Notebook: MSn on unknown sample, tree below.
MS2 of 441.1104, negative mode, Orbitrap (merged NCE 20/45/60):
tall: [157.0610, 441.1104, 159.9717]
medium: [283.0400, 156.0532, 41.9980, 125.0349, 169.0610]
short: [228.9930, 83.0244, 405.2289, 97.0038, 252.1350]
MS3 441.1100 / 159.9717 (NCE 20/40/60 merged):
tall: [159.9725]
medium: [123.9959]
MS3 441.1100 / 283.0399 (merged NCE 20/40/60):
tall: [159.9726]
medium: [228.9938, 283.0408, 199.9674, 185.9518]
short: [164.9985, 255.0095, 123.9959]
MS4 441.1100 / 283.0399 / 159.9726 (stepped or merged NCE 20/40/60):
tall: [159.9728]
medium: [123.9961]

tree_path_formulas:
C19H23Cl2N4O4-, minus C13H19N3O4 gives C6H4Cl2N-
{"adduct": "[M-H]-", "formula": "C19H24Cl2N4O4", "smiles": "COCCN1C(=O)CN(C2CCN(CC(=O)Nc3ccc(Cl)c(Cl)c3)CC2)C1=O"}
